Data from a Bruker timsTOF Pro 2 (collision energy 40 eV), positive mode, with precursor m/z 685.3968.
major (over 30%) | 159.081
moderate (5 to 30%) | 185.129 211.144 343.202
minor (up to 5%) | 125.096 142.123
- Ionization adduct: [2M+H]+
- What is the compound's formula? C20H26N2O3
- Which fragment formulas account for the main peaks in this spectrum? 343.202 C20H27N2O3+; 211.144 C11H19N2O2+; 185.129 C9H17N2O2+; 159.081 C11H11O+; 142.123 C8H16NO+
- Which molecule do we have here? 1-[(1S)-1-(3-methyl-1-benzofuran-2-yl)ethyl]-3-(octahydro-1-benzofuran-4-yl)urea
- Assigned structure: Cc1c(C(C)NC(=O)NC2CCCC3OCCC23)oc2ccccc12
